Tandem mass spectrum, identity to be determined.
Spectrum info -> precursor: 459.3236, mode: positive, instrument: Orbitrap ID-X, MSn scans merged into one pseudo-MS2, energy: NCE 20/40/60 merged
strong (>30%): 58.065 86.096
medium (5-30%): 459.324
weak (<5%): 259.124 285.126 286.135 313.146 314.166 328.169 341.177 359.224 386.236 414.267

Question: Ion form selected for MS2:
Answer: [M+H]+
Question: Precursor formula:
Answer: C28H39N6+
Question: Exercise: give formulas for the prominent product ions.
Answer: 286.135 C19H16N3+; 86.096 C5H12N+; 58.065 C3H8N+
Question: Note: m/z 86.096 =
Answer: C5H12N+
Question: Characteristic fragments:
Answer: 58.065 = dimethyliminium
Question: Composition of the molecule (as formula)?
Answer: C28H38N6
Question: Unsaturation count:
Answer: 13
Question: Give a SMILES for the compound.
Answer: Cc1cc(NCCCN(C)C)c2ccc3c(ccc4c(NCCCN(C)C)cc(C)nc43)c2n1
